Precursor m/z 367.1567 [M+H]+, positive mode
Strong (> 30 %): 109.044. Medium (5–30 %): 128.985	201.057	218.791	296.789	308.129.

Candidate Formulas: C12H21ClF2N8O (-0.2 ppm), C14H27ClN4O3S (+0.5 ppm), C20H19FN4O2 (+0.6 ppm), C11H22N6O8 (-1.3 ppm), C14H26N2O7S (+9.2 ppm); 85 CHNOPSFCl formulas within 10 ppm
Formula: C20H19FN4O2
Diagnostic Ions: 109.044 = fluorobenzyl
Rdbe: 13
Groups: carboxylic acid, tertiary amine, benzene ring, aryl fluoride
Smiles: Cc1c(C(=O)O)nnn1-c1cccc2c1CCN(Cc1ccccc1F)C2
Instrument: Bruker timsTOF Pro 2
Collision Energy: 60 eV
Ccs: 205.8
